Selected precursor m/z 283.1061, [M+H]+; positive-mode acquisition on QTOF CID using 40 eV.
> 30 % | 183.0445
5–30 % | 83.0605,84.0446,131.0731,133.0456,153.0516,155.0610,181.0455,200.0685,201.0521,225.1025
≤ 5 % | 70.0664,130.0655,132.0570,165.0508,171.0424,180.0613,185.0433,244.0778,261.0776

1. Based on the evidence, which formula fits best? C14H13F3N2O
2. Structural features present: urea; benzene ring; trifluoromethyl; alkyne
3. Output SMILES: O=C(NCC#Cc1cccc(C(F)(F)F)c1)NC1CC1
4. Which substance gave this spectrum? 3-cyclopropyl-1-{3-[3-(trifluoromethyl)phenyl]prop-2-yn-1-yl}urea
